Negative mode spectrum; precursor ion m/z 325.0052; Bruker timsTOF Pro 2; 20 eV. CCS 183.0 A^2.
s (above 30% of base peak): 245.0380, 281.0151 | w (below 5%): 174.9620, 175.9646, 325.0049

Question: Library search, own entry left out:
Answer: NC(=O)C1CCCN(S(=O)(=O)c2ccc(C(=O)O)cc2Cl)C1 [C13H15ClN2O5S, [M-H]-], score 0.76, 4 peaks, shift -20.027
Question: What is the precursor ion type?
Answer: [M-H]-
Question: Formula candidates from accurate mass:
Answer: C13H11ClN2O4S (-1.0 ppm), C14H7ClN6S (-5.1 ppm), C19H3F5 (-9.2 ppm); 113 CHNOPSFCl formulas within 10 ppm
Question: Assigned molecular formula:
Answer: C13H11ClN2O4S
Question: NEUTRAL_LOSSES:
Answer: CO2 (carbon dioxide) to 281.0151
Question: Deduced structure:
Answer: c1(Cl)ccc(S(=O)(=O)NCc2ccccn2)cc1C(=O)O
